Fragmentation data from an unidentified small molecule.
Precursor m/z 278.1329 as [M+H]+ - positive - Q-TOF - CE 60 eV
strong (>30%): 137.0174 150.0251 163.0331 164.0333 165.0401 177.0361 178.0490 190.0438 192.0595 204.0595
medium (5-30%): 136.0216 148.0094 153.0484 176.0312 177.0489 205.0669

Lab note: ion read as [M+H]+, so M = 278.1329 - 1.0073 = 277.1256 Da.
Mass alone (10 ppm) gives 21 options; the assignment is C14H19N3OS, error +2.7 ppm, RDBE 7.
Fragment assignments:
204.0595 C10H10N3S+, loss of C4H10O
192.0595 C9H10N3S+, loss of C5H10O
190.0438 C9H8N3S+, loss of C5H12O
163.0331 C8H7N2S+, loss of C6H13NO
150.0251 C7H6N2S+, loss of C7H14NO
148.0094 C7H4N2S+, loss of C7H16NO
137.0174 C6H5N2S+, loss of C8H15NO
Compound: s1c(CC)cc2c(N3CC(C)OC(C)C3)ncnc12; Formula: C14H19N3OS
